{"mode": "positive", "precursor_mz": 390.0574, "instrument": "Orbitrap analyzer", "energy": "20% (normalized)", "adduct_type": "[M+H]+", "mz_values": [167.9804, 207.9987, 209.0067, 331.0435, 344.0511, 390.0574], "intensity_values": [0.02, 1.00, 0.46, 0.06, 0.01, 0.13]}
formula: C19H16ClNO4S
fragments: 331.0435 C17H14ClNO2S+, 207.9987 C10H7ClNS+
rdbe: 12
smiles: Cc1cc(OCc2nc(-c3ccccc3Cl)cs2)ccc1OCC(=O)O
